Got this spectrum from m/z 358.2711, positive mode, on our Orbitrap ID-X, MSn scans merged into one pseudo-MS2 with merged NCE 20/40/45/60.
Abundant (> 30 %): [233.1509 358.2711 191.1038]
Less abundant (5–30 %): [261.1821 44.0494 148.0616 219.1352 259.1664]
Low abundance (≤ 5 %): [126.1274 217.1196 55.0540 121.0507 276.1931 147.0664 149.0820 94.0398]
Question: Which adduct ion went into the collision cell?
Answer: [M+H]+
Question: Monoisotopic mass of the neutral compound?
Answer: 357.2641
Question: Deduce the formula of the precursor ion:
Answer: C19H32N7+
Question: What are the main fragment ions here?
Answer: 261.1821 C13H21N6+, 233.1509 C11H17N6+, 191.1038 C8H11N6+, 148.0616 C6H6N5+, 44.0494 C2H6N+
Question: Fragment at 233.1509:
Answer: C11H17N6+
Question: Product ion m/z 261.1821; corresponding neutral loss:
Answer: C6H11N
Question: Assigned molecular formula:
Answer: C19H31N7
Question: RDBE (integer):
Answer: 8
Question: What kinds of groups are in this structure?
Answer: tertiary amine, piperazine, pyrazole, pyrimidine
Question: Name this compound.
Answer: 6-(4-CYCLOHEXYLPIPERAZIN-1-YL)-1-METHYL-N-(PROPAN-2-YL)-1H-PYRAZOLO[3,4-D]PYRIMIDIN-4-AMINE
Question: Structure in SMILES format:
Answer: N(c1nc(N2CCN(C3CCCCC3)CC2)nc2c1cnn2C)C(C)C
